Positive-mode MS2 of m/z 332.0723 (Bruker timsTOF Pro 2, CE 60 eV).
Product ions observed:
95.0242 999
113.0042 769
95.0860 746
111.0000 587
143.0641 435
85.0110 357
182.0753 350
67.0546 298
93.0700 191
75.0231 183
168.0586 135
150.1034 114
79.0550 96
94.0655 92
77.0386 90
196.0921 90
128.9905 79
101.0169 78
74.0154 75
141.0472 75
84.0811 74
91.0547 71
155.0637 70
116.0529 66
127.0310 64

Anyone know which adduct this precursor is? [M+H]+
Formula: C14H18ClNO4S
Structure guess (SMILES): O=C(O)C1CCC(CNS(=O)(=O)c2ccc(Cl)cc2)CC1
